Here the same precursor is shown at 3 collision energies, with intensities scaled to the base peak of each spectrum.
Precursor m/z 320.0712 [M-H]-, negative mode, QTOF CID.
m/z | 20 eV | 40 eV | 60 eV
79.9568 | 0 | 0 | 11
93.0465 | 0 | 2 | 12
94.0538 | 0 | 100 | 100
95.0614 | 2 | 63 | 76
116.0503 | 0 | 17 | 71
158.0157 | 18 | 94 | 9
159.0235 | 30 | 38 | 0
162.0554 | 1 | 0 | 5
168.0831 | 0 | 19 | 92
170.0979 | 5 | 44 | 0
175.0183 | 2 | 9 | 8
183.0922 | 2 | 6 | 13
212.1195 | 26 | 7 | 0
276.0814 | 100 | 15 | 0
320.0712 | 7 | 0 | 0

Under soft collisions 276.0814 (C13H14N3O2S-) leads; under hard collisions 94.0538 (C5H6N2-) leads.
FRAGMENTS	276.0814 C13H14N3O2S-, 159.0235 C5H7N2O2S-, 158.0157 C5H6N2O2S-, 116.0503 C8H6N-, 95.0614 C5H7N2-, 94.0538 C5H6N2-, 93.0465 C5H5N2-, 79.9568 O3S-
FORMULA	C14H15N3O4S
SMILES	Cc1c(S(=O)(=O)N2CCc3cccc(C(=O)O)c32)cnn1C
